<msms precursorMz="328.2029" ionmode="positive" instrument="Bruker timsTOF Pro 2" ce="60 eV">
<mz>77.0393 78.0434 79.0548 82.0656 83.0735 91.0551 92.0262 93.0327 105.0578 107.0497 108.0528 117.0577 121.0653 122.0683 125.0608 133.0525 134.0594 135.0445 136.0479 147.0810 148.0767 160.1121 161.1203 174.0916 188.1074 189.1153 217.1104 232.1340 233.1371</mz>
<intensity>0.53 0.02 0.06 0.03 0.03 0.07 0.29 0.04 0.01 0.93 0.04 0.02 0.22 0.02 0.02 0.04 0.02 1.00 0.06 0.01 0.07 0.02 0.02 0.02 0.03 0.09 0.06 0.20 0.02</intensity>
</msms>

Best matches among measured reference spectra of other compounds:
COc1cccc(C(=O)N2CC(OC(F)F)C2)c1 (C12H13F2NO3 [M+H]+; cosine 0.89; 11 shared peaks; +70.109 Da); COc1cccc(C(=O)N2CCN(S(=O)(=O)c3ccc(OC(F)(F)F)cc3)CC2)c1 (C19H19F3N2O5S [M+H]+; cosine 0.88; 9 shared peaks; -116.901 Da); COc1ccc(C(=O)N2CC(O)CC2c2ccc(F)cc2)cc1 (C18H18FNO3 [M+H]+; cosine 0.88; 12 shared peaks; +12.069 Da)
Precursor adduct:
[M+H]+
Neutral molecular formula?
C19H25N3O2
Annotated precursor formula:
C19H26N3O2+
Key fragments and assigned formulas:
135.0445 C8H7O2+; 107.0497 C7H7O+; 77.0393 C6H5+
Peaks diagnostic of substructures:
135.0445 = methylenedioxybenzyl or methoxybenzoyl; 77.0393 = phenyl
What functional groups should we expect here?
amide; methoxy; benzene ring; piperidine; pyrazole
Annotated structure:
Cc1cc(C)nn1CC1CCCCN1C(=O)c1cccc(OC)c1
